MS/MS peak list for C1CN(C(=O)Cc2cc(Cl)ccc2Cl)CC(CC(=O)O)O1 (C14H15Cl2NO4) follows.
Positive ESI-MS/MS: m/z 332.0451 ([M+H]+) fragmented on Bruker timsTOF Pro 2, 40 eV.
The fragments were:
strong (>30%): 86.0607 158.9766
medium (5-30%): 128.0713
weak (<5%): 82.0656 85.0294 100.0760 110.0606 143.0139
